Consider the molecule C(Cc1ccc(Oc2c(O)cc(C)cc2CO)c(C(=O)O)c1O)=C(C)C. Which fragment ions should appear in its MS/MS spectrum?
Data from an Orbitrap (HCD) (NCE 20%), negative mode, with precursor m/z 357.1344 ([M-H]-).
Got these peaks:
+++ above 30% of base peak: 313.143	357.132
++ 5-30%: 295.132	153.055
+ below 5%: 152.048
